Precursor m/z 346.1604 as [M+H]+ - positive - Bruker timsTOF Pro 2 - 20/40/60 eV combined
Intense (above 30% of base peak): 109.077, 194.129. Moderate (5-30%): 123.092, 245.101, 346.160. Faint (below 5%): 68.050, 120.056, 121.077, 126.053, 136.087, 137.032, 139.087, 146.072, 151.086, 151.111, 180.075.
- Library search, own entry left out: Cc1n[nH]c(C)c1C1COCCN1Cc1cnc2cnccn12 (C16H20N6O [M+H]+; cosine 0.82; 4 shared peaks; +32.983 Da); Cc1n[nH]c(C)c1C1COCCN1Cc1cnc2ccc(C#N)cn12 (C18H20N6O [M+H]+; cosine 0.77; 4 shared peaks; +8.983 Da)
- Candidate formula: C13H18F3N7O
- Assign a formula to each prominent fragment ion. 194.129 C10H16N3O+, 139.087 C7H11N2O+, 123.092 C7H11N2+, 109.077 C6H9N2+, 68.050 C4H6N+
- Total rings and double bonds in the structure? 7
- Structure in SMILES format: C1COCC(c2c(C)n[nH]c2C)N1Cc1nnnn1CC(F)(F)F
- Proposed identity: 3-(3,5-dimethyl-1H-pyrazol-4-yl)-4-{[1-(2,2,2-trifluoroethyl)-1H-1,2,3,4-tetrazol-5-yl]methyl}morpholine
